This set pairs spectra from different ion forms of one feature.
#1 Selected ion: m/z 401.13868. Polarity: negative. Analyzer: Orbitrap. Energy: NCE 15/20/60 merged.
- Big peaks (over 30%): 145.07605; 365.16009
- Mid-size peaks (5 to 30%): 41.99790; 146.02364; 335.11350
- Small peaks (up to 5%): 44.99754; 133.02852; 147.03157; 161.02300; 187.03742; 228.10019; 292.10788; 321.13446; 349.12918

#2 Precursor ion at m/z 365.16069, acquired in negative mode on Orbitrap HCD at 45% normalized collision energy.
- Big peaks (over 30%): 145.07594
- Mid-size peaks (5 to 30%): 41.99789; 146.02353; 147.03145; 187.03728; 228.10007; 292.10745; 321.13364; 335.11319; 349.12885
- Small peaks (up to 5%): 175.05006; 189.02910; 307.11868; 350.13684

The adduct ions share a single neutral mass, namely 366.1693 from 401.13868 as [M+Cl]-, 366.1680 from 365.16069 as [M-H]-.
State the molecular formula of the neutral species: C20H22N4O3. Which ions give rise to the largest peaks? from the [M+Cl]- precursor, 365.16009 C20H21N4O3-, 349.12918 C19H17N4O3-, 335.11350 C18H15N4O3-, 41.99790 CNO-. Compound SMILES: COc1ccc(Cc2n[nH]c(Nc3cc(C)cc(C)c3)nc2=O)cc1OC.
